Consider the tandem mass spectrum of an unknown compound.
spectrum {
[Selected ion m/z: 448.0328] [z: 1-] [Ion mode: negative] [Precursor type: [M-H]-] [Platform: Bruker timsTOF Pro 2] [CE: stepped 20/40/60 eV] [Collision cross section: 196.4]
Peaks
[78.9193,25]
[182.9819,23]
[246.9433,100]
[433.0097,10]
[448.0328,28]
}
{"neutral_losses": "CH3 (a methyl radical) to 433.0097", "formula": "C19H20BrN3O3S", "smiles": "Cc1cc(S(=O)(=O)Nc2c(C)n(C)n(-c3ccccc3)c2=O)c(C)cc1Br"}
